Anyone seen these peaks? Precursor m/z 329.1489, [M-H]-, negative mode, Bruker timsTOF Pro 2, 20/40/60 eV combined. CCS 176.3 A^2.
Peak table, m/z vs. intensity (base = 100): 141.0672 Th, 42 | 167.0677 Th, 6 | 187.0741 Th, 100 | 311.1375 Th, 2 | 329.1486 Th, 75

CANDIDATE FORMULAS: C13H22F4N2O3 (-1.5 ppm), C16H21F3N2O2 (+2.0 ppm), C14H26N4OS2 (+4.2 ppm), C11H22N8O2S (-7.5 ppm); 44 CHNOPSFCl formulas within 10 ppm
FORMULA: C16H21F3N2O2
RDBE: 6
GROUPS: amide; benzene ring; trifluoromethyl
SMILES: CC(C)(CNC(=O)C(C)(C)c1cccc(C(F)(F)F)c1)C(N)=O
